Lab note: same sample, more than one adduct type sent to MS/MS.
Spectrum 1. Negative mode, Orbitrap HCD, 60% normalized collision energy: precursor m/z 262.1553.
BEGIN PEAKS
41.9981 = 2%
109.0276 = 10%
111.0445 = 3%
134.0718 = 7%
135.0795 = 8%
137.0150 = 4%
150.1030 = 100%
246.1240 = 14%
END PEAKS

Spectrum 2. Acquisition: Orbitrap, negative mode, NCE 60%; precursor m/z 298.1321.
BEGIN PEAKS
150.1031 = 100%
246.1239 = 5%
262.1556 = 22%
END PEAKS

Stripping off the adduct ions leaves 263.1626 from 262.1553 as [M-H]-; 263.1627 from 298.1321 as [M+Cl]-.
Which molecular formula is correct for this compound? C14H21N3O2
Assign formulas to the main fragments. from the [M+Cl]- precursor, 262.1556 C14H20N3O2-; 246.1239 C13H16N3O2-; 150.1031 C8H12N3-
Which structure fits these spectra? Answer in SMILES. CC(C)(C)c1ncc(NC(=O)C2CCOCC2)cn1
